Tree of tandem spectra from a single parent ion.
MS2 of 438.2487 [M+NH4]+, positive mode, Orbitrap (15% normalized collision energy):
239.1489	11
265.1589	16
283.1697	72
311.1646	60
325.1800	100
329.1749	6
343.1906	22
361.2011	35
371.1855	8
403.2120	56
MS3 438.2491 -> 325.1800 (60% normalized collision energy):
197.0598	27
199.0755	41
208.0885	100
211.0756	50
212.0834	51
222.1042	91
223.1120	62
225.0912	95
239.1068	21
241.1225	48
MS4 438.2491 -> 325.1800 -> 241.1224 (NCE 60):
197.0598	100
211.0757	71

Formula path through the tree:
C23H36NO7+ -(C2H11NO4)-> C21H25O3+ -(C5H8O)-> C16H17O2+
Formula	C23H32O7
Smiles	COC(=O)C1(C)CCC(O)C2(C)c3cc(O)c(C(C)C)cc3C(O)C(OC(C)=O)C12
